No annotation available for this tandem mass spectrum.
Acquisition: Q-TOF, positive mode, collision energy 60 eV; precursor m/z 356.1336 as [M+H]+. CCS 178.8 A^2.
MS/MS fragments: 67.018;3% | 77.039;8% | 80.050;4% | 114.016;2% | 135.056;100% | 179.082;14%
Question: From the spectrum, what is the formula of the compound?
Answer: C15H16F3N5O2
Question: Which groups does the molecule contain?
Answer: amide; pyrazole; pyrimidine; trifluoromethyl
Question: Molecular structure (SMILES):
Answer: CC1Cc2c(C(=O)NCc3nccc(C(F)(F)F)n3)n[nH]c2C(C)O1
